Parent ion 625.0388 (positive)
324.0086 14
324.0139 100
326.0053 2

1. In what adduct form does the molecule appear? [2M+Na]+
2. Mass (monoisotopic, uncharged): 301.0243
3. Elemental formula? C12H12FNO3S2
4. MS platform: Bruker timsTOF Pro 2
5. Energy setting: 20/40/60 eV combined
6. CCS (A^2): 235.7
